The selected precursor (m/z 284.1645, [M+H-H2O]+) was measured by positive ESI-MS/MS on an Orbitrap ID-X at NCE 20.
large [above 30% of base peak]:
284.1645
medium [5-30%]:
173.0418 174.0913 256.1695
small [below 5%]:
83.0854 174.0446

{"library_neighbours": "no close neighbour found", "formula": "C18H23NO3", "precursor_ion": "C18H22NO2+", "smiles": "O=C(O)C1CCCCC1C(=O)Nc1cccc2c1CCCC2"}
